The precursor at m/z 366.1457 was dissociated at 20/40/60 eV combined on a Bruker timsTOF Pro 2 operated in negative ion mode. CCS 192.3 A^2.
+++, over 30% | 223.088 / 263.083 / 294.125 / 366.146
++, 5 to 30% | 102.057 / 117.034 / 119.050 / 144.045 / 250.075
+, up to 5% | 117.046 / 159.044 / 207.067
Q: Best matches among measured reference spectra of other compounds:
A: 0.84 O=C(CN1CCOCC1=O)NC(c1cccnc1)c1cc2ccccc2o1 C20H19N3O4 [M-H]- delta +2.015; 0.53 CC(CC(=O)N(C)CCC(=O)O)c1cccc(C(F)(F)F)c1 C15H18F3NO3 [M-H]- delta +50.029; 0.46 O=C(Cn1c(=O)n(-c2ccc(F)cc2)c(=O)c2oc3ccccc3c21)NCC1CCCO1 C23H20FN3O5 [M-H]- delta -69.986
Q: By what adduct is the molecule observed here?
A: [M-H]-
Q: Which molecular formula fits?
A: C20H21N3O4
Q: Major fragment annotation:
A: 294.125 C17H16N3O2-; 263.083 C16H11N2O2-; 250.075 C15H10N2O2-; 223.088 C14H11N2O-; 144.045 C9H6NO-; 119.050 C8H7O-; 117.034 C8H5O-; 102.057 C4H8NO2-
Q: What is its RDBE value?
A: 12
Q: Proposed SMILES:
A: COCC(=O)N(C)CC(=O)NC(c1cccnc1)c1cc2ccccc2o1
